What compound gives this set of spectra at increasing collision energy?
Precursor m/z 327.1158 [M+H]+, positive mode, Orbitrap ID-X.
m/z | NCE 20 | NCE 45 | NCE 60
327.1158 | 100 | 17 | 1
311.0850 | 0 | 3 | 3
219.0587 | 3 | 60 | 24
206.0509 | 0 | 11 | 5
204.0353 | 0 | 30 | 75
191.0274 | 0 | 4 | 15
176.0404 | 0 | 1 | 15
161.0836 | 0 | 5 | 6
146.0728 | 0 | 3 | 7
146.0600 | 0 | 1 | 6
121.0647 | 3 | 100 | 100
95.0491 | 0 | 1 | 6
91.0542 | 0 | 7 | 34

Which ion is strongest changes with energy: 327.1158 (C18H19N2O2S+) at the low end, 121.0647 (C8H9O+) at the high end.
{"fragments": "219.0587 C11H11N2OS+, 206.0509 C10H10N2OS+, 204.0353 C10H8N2OS+, 191.0274 C9H7N2OS+, 176.0404 C9H8N2S+, 121.0647 C8H9O+, 91.0542 C7H7+", "formula": "C18H18N2O2S", "smiles": "c1cc(Nc2nc(Cc3cccc(OC)c3)cs2)ccc1OC"}
